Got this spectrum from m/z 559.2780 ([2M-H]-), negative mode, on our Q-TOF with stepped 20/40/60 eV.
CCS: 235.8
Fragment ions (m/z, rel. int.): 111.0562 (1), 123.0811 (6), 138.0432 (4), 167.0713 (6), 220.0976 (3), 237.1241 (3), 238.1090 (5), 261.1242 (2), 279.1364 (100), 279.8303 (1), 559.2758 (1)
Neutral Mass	280.1423
Precursor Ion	C28H39N4O8-
Fragments	279.1364 C14H19N2O4-; 167.0713 C9H11O3-; 123.0811 C8H11O-
Formula	C14H20N2O4
Rdbe	6
Groups	carboxylic acid, amide
Smiles	Cc1noc(C)c1NC(=O)CC1CCC(C(=O)O)CC1
